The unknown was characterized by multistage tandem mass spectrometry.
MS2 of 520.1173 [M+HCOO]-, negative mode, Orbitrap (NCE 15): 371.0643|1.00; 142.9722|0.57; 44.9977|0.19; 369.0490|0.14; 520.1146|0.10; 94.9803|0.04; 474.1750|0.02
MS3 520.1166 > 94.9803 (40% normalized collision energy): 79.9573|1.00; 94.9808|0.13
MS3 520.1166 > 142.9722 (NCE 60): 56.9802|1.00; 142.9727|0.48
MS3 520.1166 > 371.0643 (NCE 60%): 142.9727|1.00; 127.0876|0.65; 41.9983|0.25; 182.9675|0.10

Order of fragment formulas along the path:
C21H31ClN3O4S3- -(C15H27N3O4S2)-> C6H4ClS-
- Suggest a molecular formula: C20H30ClN3O2S3
- Compound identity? 6H05
- Give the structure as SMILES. CN(C)CCSSCCNC(=O)C1CCN(C(=O)CSc2ccc(Cl)cc2)CC1
